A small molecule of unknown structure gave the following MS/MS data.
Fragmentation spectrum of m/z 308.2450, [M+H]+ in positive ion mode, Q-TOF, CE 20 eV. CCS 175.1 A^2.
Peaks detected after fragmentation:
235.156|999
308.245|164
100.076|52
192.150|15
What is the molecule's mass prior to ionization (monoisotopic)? 307.2372
Which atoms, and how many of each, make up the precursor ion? C16H30N5O+
Q: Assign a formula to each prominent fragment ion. 235.156 C12H19N4O+, 100.076 C5H10NO+
What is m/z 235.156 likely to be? C12H19N4O+
Which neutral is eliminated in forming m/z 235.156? C4H11N
State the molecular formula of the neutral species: C16H29N5O
How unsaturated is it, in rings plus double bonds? 5
Q: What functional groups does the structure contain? urea; piperidine
Resolved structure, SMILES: CC(C)c1nc(CC2CCN(C(=O)N(C)C(C)C)CC2)n[nH]1
